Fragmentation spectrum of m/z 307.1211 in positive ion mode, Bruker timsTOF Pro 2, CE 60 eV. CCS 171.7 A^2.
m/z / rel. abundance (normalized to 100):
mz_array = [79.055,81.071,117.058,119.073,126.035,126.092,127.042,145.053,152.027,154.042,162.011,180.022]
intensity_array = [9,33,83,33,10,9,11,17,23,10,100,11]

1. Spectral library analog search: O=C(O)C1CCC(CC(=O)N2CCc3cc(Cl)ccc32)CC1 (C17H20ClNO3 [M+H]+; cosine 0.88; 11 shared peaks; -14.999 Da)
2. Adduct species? [M+H]+
3. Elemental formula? C16H19ClN2O2
4. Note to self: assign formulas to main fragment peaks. 162.011 C9H5ClN+; 119.073 C8H9N+; 117.058 C8H7N+
5. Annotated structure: NC(=O)C1CCCC(C(=O)N2CCc3cc(Cl)ccc32)C1
